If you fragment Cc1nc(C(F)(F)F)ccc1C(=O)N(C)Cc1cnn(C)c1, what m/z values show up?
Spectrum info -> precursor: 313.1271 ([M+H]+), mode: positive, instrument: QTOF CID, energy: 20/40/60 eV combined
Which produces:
tall, > 30 %: [95.061	313.128 [C14H16F3N4O+]]
medium, 5–30 %: [124.088	140.032	160.038 [C7H5F3N+]	188.033 [C8H5F3NO+]	190.049 [C8H7F3NO+]	282.086 [C13H11F3N3O+]	293.122 [C14H15F2N4O+]]
short, ≤ 5 %: [142.047	168.027 [C8H4F2NO+]	170.042 [C8H6F2NO+]	219.075 [C9H10F3N2O+]	231.076 [C10H10F3N2O+]	270.086]
Ion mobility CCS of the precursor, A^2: 166.8
